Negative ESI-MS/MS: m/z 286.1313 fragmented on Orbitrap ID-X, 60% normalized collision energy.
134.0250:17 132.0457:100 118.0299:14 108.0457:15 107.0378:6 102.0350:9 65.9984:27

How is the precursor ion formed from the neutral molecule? [M-H]-
Candidate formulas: C14H17N5O2 (+1.2 ppm), C10H22FNO7 (+1.9 ppm), C11H18FN5O3 (-2.8 ppm), C11H21ClF3N3 (+3.4 ppm), C12H22N3O3P (-4.5 ppm); 9 CHNOPSFCl formulas within 5 ppm
So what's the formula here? C14H17N5O2
Propose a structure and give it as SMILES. O=C(Nc1ccccc1O)c1cn(C2CCNCC2)nn1
